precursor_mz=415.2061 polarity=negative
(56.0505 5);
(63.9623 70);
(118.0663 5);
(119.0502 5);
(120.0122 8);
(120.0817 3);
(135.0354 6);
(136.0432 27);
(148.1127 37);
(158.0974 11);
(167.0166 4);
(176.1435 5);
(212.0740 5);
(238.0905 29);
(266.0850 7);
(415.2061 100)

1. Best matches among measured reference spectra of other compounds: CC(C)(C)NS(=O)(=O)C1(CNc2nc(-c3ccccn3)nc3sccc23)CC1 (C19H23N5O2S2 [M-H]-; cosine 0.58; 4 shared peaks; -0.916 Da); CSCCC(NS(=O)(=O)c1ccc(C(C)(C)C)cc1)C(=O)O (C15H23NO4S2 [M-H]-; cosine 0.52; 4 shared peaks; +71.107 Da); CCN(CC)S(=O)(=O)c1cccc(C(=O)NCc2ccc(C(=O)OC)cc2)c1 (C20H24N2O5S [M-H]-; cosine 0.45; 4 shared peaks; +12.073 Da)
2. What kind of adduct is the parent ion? [M-H]-
3. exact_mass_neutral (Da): 416.2134
4. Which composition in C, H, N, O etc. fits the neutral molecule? C23H32N2O3S
5. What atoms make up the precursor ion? C23H31N2O3S-
6. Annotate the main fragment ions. 266.0850 C13H16NO3S-, 238.0905 C12H16NO2S-, 158.0974 C11H12N-, 148.1127 C10H14N-, 136.0432 C4H10NO2S-, 135.0354 C4H9NO2S-, 120.0122 C3H6NO2S-, 63.9623 O2S-
7. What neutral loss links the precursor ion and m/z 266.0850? C10H15N
8. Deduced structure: c1(S(=O)(=O)NC(C)(C)C)ccc(CCC(=O)Nc2c(CC)cccc2CC)cc1
9. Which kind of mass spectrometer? Orbitrap ID-X, MSn scans merged into one pseudo-MS2
10. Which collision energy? NCE 20/40/60 merged
